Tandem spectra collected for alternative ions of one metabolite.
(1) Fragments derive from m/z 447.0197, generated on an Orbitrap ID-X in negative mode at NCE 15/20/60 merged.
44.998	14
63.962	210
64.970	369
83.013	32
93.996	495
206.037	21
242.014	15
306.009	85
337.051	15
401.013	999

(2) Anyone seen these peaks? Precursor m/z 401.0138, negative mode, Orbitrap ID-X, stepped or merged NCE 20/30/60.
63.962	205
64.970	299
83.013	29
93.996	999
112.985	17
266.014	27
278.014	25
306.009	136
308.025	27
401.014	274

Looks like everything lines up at 402.0215 from 447.0197 as [M+HCOO]-; 402.0211 from 401.0138 as [M-H]- neutral.
- Which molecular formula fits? C16H16Cl2N2O4S
- Which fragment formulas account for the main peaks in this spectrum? from the [M+HCOO]- precursor, 401.013 C16H15Cl2N2O4S-; 306.009 C15H10Cl2NO2-; 93.996 CH4NO2S-; 64.970 HO2S-; 63.962 O2S-
- Give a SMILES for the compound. CNS(=O)(=O)c1cc(C(=O)N2CCc3c(Cl)cc(Cl)cc3C2)c(C)o1
